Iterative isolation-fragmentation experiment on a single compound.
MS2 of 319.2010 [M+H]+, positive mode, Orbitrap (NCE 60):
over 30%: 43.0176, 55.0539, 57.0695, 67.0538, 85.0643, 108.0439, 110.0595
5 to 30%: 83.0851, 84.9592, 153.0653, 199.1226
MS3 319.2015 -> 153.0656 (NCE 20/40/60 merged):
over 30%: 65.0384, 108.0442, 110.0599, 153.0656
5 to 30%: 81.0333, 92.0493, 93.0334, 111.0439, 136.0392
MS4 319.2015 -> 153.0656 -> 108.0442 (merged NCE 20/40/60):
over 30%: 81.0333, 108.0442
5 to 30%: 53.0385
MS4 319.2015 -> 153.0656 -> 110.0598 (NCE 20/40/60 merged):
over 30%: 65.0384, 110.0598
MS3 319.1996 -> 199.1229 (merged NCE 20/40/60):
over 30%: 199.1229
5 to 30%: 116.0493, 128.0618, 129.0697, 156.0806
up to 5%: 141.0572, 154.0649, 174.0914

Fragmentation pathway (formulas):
C18H27N2O3+ -(C11H18O)-> C7H9N2O2+ -(CH3NO)-> C6H6NO+
C18H27N2O3+ -(C11H18O)-> C7H9N2O2+ -(CHNO)-> C6H8NO+
C18H27N2O3+ -(C5H12O3)-> C13H15N2+
1. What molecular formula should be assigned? C18H26N2O3
2. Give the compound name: N-cyclohexyl-N'-[4-(tetrahydro-2-furanylmethoxy)phenyl]urea
3. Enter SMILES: C(=O)(Nc1ccc(OCC2CCCO2)cc1)NC1CCCCC1
